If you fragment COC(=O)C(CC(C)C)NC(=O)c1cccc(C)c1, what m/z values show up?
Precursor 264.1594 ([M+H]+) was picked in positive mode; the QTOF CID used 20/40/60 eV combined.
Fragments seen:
m=204.139 h=73; m=119.050 h=999; m=91.055 h=604
